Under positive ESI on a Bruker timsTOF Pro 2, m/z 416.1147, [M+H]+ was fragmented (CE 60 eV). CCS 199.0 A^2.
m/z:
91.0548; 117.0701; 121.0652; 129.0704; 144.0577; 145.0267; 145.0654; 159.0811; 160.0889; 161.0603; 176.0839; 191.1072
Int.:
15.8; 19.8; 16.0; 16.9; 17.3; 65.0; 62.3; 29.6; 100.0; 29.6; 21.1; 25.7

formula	C19H20F3NO4S
smiles	FC(F)(F)c1ccc(S(=O)(=O)N2CCCC2c2ccc(OC)c(OC)c2)cc1
